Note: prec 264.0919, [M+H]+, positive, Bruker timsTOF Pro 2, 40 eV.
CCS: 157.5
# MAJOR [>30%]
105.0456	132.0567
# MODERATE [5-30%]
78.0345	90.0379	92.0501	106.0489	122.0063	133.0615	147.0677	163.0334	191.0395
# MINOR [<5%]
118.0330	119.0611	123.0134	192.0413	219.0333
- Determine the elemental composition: C11H13N5OS
- Molecular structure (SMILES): CN(C)C(=O)CSc1n[nH]c(-c2ccccn2)n1
